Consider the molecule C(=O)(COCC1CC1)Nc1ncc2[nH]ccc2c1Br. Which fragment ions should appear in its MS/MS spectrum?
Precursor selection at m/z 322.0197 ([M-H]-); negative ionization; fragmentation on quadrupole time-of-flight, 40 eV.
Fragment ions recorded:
# mass/charge | Relative % | Ion
78.918 | 100 | Br-
129.035 | 3 | 
130.041 | 7 | C7H4N3-
131.049 | 5 | 
158.035 | 7 | C8H4N3O-
209.966 | 48 | C7H5BrN3-
249.962 | 3 | C9H5BrN3O-
Collision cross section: 174.8
